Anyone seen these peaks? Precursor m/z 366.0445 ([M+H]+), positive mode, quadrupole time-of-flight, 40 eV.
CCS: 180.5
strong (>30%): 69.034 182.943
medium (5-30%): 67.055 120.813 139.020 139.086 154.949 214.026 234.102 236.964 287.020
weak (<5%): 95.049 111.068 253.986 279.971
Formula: C15H16BrN3O3
Groups: amide, benzene ring, aryl bromide
Name: N-{[5-(3-bromophenyl)-1,2,4-oxadiazol-3-yl]methyl}-2-methyloxolane-3-carboxamide
Smiles: CC1OCCC1C(=O)NCc1noc(-c2cccc(Br)c2)n1
